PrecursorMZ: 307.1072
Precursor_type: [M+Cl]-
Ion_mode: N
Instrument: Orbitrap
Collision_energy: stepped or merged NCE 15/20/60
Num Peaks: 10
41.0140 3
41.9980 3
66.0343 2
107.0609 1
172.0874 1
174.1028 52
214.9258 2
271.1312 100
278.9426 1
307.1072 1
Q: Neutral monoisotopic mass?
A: 272.1386
Q: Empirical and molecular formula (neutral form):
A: C13H16N6O
Q: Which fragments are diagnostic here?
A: 41.9980 = cyanate
Q: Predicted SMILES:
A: O=c1[nH]nc(CNc2nc(C3CC3)nc3c2CCC3)[nH]1
